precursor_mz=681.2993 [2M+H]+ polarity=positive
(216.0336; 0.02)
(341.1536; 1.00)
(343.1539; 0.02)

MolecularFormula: C16H24N2O4S
In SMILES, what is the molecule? Cc1oc(S(=O)(=O)N(C)C)cc1C(=O)N1CCC2CCCCC21
Which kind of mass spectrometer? Bruker timsTOF Pro 2
Collision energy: 40 eV
Collision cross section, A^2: 253.1
